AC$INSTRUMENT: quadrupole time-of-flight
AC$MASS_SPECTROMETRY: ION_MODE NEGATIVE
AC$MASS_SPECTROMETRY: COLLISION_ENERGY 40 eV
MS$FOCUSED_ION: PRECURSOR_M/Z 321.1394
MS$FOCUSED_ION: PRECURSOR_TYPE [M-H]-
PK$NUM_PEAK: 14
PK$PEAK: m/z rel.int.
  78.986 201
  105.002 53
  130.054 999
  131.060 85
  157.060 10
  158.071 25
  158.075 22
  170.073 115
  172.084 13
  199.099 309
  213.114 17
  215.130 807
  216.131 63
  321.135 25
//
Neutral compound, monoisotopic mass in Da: 322.1463. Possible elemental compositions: C15H22N4O2S (+1.0 ppm), C10H22F4N4OS (+5.1 ppm), C14H24ClF5 (-6.2 ppm), C22H23Cl (-6.7 ppm); 38 CHNOPSFCl formulas within 10 ppm. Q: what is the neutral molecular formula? C15H22N4O2S. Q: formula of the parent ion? C15H21N4O2S-. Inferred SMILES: CS(=O)(=O)CCN1CCN(Cc2ccc3cn[nH]c3c2)CC1. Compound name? 6-{[4-(2-methanesulfonylethyl)piperazin-1-yl]methyl}-1H-indazole.
